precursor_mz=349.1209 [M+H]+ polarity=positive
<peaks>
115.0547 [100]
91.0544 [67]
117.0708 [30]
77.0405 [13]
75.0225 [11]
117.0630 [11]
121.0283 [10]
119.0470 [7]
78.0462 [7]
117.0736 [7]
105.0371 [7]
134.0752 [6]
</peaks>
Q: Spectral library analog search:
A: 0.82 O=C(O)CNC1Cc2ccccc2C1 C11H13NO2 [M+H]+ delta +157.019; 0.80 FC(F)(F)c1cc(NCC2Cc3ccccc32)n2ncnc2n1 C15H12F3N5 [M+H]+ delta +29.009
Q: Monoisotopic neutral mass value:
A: 348.1144
Q: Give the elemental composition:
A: C17H20N2O4S
Q: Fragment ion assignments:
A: 117.0708 C9H9+, 115.0547 C9H7+, 75.0225 C6H3+
Q: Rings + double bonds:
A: 9
Q: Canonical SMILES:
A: COCC(C)(NC(=O)c1ccc(S(N)(=O)=O)cc1)c1ccccc1
Q: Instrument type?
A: Bruker timsTOF Pro 2
Q: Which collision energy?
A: 60 eV
Q: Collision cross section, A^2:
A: 185.2
